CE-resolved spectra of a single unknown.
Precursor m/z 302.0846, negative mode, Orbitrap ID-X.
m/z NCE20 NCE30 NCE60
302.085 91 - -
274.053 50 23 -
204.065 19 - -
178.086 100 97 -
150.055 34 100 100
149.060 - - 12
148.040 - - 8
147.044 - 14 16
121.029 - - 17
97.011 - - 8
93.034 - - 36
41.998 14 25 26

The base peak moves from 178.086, C10H12NO2-, at the lowest energy to 150.055, C8H8NO2-, at the highest.
Adduct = [M-H]-
Fragments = 274.053 C14H12NO3S-; 204.065 C11H10NO3-; 178.086 C10H12NO2-; 150.055 C8H8NO2-; 149.060 C9H9O2-; 147.044 C9H7O2-; 121.029 C7H5O2-; 93.034 C6H5O-
Formula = C16H17NO3S
Smiles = O=C(Cc1cccs1)NCC1(O)CCOc2ccccc21
